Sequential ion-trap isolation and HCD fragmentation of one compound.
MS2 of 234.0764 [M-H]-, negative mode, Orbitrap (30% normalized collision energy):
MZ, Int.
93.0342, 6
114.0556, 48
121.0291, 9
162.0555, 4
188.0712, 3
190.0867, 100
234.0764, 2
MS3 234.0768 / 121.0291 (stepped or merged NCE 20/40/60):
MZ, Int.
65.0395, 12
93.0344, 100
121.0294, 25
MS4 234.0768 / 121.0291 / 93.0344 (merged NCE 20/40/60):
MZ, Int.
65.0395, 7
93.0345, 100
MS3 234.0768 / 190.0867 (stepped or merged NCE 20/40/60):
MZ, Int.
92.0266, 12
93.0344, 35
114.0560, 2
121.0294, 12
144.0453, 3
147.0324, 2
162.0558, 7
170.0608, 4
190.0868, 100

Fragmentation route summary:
C12H12NO4-, minus C5H7NO2 gives C7H5O2-, minus CO gives C6H5O-
C12H12NO4-, minus CO2 gives C11H12NO2-
formula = C12H13NO4
name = 1-(2-hydroxybenzoyl)pyrrolidine-2-carboxylic acid
smiles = O=C(O)C1CCCN1C(=O)c1ccccc1O
